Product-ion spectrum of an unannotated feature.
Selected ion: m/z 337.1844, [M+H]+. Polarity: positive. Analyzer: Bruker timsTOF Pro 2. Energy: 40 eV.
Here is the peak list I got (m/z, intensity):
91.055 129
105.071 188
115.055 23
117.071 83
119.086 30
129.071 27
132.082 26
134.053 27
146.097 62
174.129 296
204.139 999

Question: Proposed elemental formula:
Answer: C17H22F2N4O
Question: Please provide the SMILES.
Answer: c1cccc(C2OCC(C)N(Cc3ncnn3CC(F)F)C2C)c1
